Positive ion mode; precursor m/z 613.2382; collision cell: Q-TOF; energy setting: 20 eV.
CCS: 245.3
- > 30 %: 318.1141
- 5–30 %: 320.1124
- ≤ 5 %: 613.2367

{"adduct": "[2M+Na]+", "formula": "C15H21NO3S"}
